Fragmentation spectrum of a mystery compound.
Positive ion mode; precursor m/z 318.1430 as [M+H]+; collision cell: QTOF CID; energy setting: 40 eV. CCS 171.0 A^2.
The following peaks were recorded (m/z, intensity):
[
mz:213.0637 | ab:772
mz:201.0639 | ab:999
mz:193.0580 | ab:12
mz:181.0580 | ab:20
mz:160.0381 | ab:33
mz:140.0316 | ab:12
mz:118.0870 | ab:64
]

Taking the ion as [M+H]+, the neutral mass is 318.1430 - 1.0073 = 317.1357 Da.
Mass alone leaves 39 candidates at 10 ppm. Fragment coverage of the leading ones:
C9H24N3O7P +1.7 ppm, 100%
C14H18F3N3O2 +1.9 ppm, 98%
C10H20N7O3P -2.5 ppm, 100%
C12H15N9O2 +2.7 ppm, 100%
In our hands C14H18F3N3O2 and C12H15N9O2 covered the product ions equally; we went with C14H18F3N3O2 (+1.9 ppm, RDBE 6).
Sub-formulas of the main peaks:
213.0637 C10H8F3N2+, loss of C4H11NO2
201.0639 C9H8F3N2+, loss of C5H11NO2
118.0870 C5H12NO2+, loss of C9H7F3N2
Solution: 2-methyl-2-({[1-methyl-5-(trifluoromethyl)-1H-1,3-benzodiazol-2-yl]methyl}amino)propane-1,3-diol (C14H18F3N3O2), SMILES Cn1c(CNC(C)(CO)CO)nc2cc(C(F)(F)F)ccc21.
